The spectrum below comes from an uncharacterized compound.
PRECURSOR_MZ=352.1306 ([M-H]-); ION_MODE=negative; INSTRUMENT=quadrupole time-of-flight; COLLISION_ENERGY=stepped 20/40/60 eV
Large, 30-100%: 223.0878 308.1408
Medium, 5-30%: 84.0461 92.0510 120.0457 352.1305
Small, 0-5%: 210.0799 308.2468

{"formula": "C19H19N3O4", "groups": "carboxylic acid; amide; lactam; benzene ring; pyridine", "smiles": "O=C(O)c1cccc(C(=O)NC(CN2CCCC2=O)c2ccccc2)n1"}
